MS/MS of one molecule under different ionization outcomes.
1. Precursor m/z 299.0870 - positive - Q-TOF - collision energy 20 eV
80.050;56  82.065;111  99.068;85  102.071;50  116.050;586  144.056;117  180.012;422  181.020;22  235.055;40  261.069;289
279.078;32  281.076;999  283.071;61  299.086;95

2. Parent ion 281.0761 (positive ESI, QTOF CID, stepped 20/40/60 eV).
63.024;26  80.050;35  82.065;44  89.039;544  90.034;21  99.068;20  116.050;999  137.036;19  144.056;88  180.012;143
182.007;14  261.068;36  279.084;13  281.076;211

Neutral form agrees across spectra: 298.0797 from 299.0870 as [M+H]+, 298.0794 from 281.0761 as [M+H-H2O]+.
Composition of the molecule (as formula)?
C13H15FN2O3S
Major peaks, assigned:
from the [M+H-H2O]+ precursor, 261.068 C13H13N2O2S+, 180.012 C8H6NO2S+, 116.050 C8H6N+, 89.039 C7H5+, 82.065 C5H8N+
Structure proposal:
Cc1ccc(C#N)cc1S(=O)(=O)N1CC(F)CC1CO
